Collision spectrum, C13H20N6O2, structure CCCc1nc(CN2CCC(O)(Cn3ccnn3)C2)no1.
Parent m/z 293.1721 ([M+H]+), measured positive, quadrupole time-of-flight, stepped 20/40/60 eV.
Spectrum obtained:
[
(82.066 5)
(96.082 19)
(98.061 4)
(112.077 12)
(153.103 4)
(181.110 100)
(206.130 4)
(293.173 7)
]
